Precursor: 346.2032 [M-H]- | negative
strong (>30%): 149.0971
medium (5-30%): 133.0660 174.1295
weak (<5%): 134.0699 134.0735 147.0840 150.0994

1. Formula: C20H29NO4
2. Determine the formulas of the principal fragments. 174.1295 C12H16N-, 149.0971 C10H13O-, 133.0660 C9H9O-
3. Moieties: amide, alcohol, benzene ring
4. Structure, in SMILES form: Cc1ccc(C(C)C)c(OCC(=O)NC2CC(O)C23CCOCC3)c1
5. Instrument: Bruker timsTOF Pro 2
6. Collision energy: 60 eV
7. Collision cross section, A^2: 187.0
